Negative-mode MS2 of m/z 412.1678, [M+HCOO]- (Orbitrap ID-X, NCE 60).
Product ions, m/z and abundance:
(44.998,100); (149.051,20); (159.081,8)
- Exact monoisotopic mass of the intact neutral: 367.1696
- Formula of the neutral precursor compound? C21H22FN3O2
- Functional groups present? amide, benzene ring, imidazole, aryl fluoride
- Connectivity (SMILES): Cn1c(CNC(=O)C2(c3ccccc3)CCOCC2)nc2cc(F)ccc21
